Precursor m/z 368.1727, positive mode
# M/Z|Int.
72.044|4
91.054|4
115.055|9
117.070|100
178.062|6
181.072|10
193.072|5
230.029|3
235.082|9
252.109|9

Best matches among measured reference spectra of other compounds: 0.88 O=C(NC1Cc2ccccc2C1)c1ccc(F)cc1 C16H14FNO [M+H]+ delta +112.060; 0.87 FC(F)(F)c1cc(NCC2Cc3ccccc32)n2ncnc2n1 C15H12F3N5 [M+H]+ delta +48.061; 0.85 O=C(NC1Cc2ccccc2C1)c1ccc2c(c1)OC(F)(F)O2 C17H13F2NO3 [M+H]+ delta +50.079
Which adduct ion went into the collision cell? [M+H]+
Formula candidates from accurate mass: C18H26ClN3O3 (-2.3 ppm), C19H21N5O3 (+2.7 ppm), C19H24ClF2N3 (+7.5 ppm), C9H22ClF4N9 (+8.6 ppm); 55 CHNOPSFCl formulas within 10 ppm
What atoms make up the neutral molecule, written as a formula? C19H21N5O3
Substructure-indicative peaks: 91.054 = benzyl/tropylium
Groups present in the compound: amide, benzene ring, imidazole, pyrimidine
Best-matching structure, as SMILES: Cn1c(=O)c2c(ncn2CCC(=O)NC2CCc3ccccc32)n(C)c1=O
Instrument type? Bruker timsTOF Pro 2
Which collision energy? 40 eV
CCS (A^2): 187.0
